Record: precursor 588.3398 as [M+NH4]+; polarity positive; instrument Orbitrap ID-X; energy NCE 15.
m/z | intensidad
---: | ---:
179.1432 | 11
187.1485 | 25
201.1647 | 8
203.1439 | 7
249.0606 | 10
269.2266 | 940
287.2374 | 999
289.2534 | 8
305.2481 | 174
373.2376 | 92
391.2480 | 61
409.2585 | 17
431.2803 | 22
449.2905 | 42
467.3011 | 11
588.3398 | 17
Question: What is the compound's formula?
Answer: C29H46O11
Question: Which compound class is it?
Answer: Terpene glycosides
Question: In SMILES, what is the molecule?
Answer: C=C1C(OC2OC(CO)C(O)C(O)C2O)CC2C(C)(C)C(O)CCC2(C)C1CCC(C)=CCOC(=O)CC(=O)O
